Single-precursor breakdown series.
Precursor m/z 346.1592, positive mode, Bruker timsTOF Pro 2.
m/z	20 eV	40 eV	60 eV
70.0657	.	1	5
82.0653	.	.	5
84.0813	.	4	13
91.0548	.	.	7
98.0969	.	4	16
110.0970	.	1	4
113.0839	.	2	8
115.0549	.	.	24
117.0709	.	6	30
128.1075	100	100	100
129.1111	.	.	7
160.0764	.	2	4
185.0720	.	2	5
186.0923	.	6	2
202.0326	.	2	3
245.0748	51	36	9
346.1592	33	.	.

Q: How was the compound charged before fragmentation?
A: [M+H]+
Q: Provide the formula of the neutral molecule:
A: C18H23N3O2S
Q: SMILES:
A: Cc1c(-c2ccccc2)[nH]c(SCCN2CCOC(C)C2)nc1=O
